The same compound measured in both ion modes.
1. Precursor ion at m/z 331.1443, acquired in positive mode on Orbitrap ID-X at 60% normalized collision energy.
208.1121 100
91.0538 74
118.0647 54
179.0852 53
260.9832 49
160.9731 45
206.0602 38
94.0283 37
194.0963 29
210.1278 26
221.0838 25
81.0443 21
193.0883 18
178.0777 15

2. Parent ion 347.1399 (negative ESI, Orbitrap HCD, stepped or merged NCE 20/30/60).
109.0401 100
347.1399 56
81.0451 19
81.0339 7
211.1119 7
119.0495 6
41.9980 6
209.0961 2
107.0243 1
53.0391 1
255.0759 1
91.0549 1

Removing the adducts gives 348.1476 from 331.1443 as [M+H-H2O]+, 348.1472 from 347.1399 as [M-H]-.
{"formula": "C21H20N2O3", "fragments": "from the [M-H]- precursor, 211.1119 C15H15O-; 119.0495 C8H7O-; 109.0401 C5H5N2O-; 81.0451 C4H5N2-; 41.9980 CNO-", "smiles": "OC(C(=O)NN=Cc1ccco1)(c1ccc(C)cc1)c1ccc(C)cc1"}
